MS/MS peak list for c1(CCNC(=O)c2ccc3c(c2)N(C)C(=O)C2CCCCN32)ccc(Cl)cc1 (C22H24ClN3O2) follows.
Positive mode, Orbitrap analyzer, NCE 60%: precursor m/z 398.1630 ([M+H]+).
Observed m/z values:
84.0804|11
103.0539|39
106.0648|15
107.0727|7
139.0306|62
173.1072|11
174.1152|5
187.1228|80
189.1384|100
199.1228|10
200.1306|4
215.1180|20
217.1337|18
243.1128|58
